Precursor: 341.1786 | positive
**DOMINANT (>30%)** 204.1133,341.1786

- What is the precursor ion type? [M+H]+
- Molecular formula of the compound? C16H22F2N4O2
- Give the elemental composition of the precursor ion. C16H23F2N4O2+
- Fragment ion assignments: 204.1133 C11H14N3O+
- Which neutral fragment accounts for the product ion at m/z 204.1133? C5H9F2NO
- Annotation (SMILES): FC1(F)COCCN(C(=O)Nc2ccc(N3CCCCC3)nc2)C1
- MS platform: Orbitrap ID-X
- CE: NCE 20%
